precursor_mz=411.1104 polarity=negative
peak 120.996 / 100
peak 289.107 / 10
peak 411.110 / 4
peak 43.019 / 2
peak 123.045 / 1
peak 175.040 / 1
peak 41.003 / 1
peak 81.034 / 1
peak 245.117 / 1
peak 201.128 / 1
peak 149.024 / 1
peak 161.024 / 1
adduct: [M-H]-
formula: C19H24O8S
fragments: 289.107 C16H17O5-; 120.996 C3H5O3S-
class: Phenylpropanoids and polyketides / Macrolides and analogues
np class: Polyketides / Macrolides / Zearalenones
name: Sumalarin C
smiles: CC1CCCC(SCC(O)C(=O)O)CC(=O)c2c(O)cc(O)cc2CC(=O)O1
instrument: Orbitrap ID-X, MSn scans merged into one pseudo-MS2
collision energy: NCE 15/20/40/60 merged
